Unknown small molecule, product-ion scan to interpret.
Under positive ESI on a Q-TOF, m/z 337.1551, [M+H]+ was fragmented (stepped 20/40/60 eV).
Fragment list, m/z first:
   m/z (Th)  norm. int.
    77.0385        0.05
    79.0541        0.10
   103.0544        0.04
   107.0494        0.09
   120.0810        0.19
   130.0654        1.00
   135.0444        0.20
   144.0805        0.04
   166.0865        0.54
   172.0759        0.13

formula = C20H20N2O3
smiles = CN(C(=O)CCc1ccc2[nH]ccc2c1)C(C(=O)O)c1ccccc1
